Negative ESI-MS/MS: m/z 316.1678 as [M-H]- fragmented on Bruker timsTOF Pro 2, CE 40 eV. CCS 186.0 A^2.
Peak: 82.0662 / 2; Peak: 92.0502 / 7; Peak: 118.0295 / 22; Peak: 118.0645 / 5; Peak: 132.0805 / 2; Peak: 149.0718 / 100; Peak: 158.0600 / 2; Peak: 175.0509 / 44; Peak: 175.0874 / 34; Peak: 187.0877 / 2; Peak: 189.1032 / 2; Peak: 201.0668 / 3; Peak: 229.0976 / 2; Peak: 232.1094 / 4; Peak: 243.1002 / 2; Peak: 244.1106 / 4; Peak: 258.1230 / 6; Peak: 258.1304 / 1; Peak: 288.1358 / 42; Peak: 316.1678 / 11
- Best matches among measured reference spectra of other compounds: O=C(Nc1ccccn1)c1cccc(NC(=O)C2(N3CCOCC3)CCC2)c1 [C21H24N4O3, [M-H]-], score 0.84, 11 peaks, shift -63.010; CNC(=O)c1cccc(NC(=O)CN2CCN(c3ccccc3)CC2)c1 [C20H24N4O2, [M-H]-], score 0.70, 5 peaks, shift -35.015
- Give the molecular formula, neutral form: C17H23N3O3
- Give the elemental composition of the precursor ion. C17H22N3O3-
- Peak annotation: 288.1358 C15H18N3O3-, 175.0874 C10H11N2O-, 175.0509 C9H7N2O2-, 149.0718 C8H9N2O-, 118.0295 C7H4NO-
- Substructures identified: amide, tertiary amine, benzene ring, morpholine
- Proposed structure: CNC(=O)c1cccc(NC(=O)C2(N3CCOCC3)CCC2)c1
- Compound: N-methyl-3-[1-(morpholin-4-yl)cyclobutaneamido]benzamide
